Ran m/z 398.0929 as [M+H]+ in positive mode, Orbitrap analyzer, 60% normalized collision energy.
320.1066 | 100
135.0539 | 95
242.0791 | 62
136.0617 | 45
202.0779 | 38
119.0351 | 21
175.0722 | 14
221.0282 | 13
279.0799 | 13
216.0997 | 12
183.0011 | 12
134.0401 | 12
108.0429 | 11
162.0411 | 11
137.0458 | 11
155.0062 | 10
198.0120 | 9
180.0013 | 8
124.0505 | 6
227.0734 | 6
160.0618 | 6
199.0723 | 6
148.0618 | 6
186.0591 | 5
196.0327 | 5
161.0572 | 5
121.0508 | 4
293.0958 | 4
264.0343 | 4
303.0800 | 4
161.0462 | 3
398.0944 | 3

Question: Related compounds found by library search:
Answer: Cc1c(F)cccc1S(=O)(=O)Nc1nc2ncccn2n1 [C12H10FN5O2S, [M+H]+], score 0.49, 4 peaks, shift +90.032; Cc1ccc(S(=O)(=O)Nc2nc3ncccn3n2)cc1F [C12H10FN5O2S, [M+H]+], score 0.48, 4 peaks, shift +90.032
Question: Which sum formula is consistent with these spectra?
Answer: C18H13ClFN7O
Question: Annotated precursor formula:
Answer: C18H14ClFN7O+
Question: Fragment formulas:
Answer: 320.1066 C16H11FN7+, 242.0791 C10H8N7O+, 221.0282 C11H7ClFN2+, 202.0779 C11H9FN3+, 119.0351 C5H3N4+
Question: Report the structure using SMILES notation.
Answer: Cc1nn(-c2ncnc3nc[nH]c23)c2c1C(c1ccc(F)cc1Cl)CC(=O)N2
Question: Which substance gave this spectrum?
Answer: TM-N1324
